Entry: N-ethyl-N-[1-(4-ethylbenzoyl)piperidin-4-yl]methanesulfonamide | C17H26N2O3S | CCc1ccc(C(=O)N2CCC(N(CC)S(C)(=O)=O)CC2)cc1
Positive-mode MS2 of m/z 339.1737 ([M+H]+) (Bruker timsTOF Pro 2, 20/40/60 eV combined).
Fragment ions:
strong (>30%): 133.066
medium (5-30%): 339.175 105.071 216.139 103.055 79.056
weak (<5%): 77.040
CCS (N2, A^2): 183.4
